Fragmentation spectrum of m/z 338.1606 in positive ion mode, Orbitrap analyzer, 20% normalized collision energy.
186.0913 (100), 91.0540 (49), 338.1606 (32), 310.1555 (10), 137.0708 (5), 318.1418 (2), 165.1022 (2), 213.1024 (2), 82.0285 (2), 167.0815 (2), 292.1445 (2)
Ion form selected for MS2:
[M+H]+
Possible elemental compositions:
C18H27NOS2 (-0.2 ppm), C18H19N5O2 (-1.6 ppm), C10H21ClFN9O (-2.5 ppm), C15H28FNO2S2 (-3.6 ppm), C12H25Cl2N7 (-4.5 ppm); 19 CHNOPSFCl formulas within 5 ppm
Suggest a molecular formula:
C18H19N5O2
Annotated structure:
Cc1cn2nncc2c(=O)n1CC1CC(=O)N(Cc2ccccc2)C1
